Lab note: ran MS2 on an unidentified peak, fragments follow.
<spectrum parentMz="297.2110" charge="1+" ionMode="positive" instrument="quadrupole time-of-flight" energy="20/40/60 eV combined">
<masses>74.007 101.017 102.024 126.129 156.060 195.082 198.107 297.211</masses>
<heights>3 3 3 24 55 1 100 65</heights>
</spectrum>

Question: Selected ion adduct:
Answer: [M+H]+
Question: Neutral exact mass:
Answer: 296.2035
Question: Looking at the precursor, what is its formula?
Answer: C15H29N4S+
Question: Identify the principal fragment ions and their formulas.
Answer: 198.107 C9H16N3S+; 156.060 C6H10N3S+; 126.129 C8H16N+; 101.017 C3H5N2S+
Question: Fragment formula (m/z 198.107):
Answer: C9H16N3S+
Question: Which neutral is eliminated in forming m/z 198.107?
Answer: C6H13N
Question: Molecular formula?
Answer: C15H28N4S
Question: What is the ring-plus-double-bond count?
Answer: 4
Question: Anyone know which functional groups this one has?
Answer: tertiary amine; aniline nitrogen
Question: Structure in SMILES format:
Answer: CC(C)N(CCN1CCCCCC1)c1nc(CC)ns1
